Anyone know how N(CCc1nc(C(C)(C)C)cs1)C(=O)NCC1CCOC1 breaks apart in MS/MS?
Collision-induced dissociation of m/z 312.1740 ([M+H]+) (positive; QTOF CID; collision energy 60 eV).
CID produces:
99.0270 (48), 112.0222 (127, C5H6NS+), 125.0298 (46, C6H7NS+), 138.0380 (212, C7H8NS+), 140.0536 (339, C7H10NS+), 141.0590 (259), 152.0536 (803, C8H10NS+), 153.0613 (999, C8H11NS+), 154.0604 (150), 155.0573 (52), 155.0769 (344, C8H13NS+), 156.0842 (275, C8H14NS+), 157.0813 (44), 168.0848 (894, C9H14NS+), 170.0812 (42), 211.0903 (75, C10H15N2OS+)
